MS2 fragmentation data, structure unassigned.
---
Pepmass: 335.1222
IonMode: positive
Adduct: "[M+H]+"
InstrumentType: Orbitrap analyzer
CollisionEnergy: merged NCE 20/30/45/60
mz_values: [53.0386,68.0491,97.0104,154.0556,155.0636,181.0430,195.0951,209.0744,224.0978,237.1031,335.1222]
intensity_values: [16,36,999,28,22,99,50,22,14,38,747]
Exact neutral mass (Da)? 334.1151. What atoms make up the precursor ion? C17H20FN2O2S+. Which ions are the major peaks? 237.1031 C12H14FN2O2+, 195.0951 C10H15N2S+, 181.0430 C8H9N2OS+, 97.0104 C5H5S+, 68.0491 C4H6N+. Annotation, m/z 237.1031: C12H14FN2O2+. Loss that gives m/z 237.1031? C5H6S. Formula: C17H19FN2O2S. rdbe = 9. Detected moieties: amide; tertiary amine; benzene ring; pyrrolidine; thiophene; aryl fluoride. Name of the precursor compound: 2-(4-fluorophenoxy)-N-{1-[(thiophen-3-yl)methyl]pyrrolidin-3-yl}acetamide. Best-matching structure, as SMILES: O=C(COc1ccc(F)cc1)NC1CCN(Cc2ccsc2)C1.
